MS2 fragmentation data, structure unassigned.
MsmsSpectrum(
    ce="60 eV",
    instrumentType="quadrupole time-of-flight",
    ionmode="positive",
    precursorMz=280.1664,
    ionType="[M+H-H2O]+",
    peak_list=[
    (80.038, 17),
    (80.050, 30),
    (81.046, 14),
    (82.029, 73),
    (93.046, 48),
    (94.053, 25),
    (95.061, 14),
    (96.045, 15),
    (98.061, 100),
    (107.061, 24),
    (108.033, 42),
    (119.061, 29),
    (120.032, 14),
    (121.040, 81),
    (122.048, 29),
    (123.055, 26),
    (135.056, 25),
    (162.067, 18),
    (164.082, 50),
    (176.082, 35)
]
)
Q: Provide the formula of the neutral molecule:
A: C14H23N3O4
Q: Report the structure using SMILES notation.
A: C1C(=O)N(C2CC2)CC1CNC(=O)NC1COCC1OC
Q: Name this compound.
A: rac-1-[(1-cyclopropyl-5-oxopyrrolidin-3-yl)methyl]-3-[(3R,4R)-4-methoxyoxolan-3-yl]urea
